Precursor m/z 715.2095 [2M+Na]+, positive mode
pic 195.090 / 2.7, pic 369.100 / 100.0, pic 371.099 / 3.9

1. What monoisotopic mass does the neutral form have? 346.1100
2. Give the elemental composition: C16H18N4O3S
3. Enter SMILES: CCc1nc(CS(=O)(=O)c2nccn2-c2cccc(C)c2C)no1
4. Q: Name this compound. 3-({[1-(2,3-dimethylphenyl)-1H-imidazol-2-yl]sulfonyl}methyl)-5-ethyl-1,2,4-oxadiazole
5. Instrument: Bruker timsTOF Pro 2
6. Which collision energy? 40 eV
7. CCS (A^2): 257.5
